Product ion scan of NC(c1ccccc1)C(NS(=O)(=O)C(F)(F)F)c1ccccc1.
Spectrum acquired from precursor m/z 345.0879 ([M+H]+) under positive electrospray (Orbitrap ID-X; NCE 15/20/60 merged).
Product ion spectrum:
mz_array = [195.1043,328.0616,194.0966,167.0857,91.0541,196.1120,193.0889,178.0780,117.0573,345.0874,104.0496,179.0858,116.0494,118.0651,165.0701,152.0621,180.0811,134.0601]
intensity_array = [1000,968,814,222,178,150,116,88,75,59,54,50,48,39,35,32,22,21]
label = ["C14H13N+","C15H13F3NO2S+","C14H12N+","","C7H7+","C14H14N+","C14H11N+","C14H10+","C8H7N+","C15H16F3N2O2S+","C7H6N+","C14H11+","C8H6N+","C8H8N+","","","",""]
